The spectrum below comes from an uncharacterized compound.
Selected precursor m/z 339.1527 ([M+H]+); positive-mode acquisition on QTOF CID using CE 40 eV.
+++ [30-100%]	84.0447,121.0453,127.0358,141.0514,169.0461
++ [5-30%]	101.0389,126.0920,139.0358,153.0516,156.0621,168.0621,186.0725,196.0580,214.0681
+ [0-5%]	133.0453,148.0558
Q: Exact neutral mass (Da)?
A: 338.1442
Q: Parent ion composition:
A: C17H21F2N2O3+
Q: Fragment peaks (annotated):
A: 169.0461 C9H7F2O+; 141.0514 C8H7F2+; 84.0447 C4H6NO+
Q: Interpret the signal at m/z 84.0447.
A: C4H6NO+
Q: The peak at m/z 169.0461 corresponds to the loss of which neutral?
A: C8H14N2O2
Q: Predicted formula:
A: C17H20F2N2O3
Q: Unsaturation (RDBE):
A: 8
Q: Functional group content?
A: amide, lactam, benzene ring, aryl fluoride
Q: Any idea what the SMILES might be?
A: CC(C)N1C(=O)CCC1C(=O)NC1(c2c(F)cccc2F)COC1
